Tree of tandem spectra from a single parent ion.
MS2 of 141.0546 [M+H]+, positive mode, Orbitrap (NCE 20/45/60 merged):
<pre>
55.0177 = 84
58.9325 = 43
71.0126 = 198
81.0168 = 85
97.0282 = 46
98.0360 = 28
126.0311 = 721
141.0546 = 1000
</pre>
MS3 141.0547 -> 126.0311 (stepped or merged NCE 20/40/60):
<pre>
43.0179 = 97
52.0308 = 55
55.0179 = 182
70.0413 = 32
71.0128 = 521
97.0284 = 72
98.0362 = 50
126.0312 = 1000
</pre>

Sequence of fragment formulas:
C7H9O3+ -(CH3)-> C6H6O3+
Formula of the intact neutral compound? C7H8O3
Chemical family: Organoheterocyclic compounds > Pyrans > Pyranones and derivatives
Chemical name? Ethyl maltol
Propose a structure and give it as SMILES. CCc1occc(=O)c1O
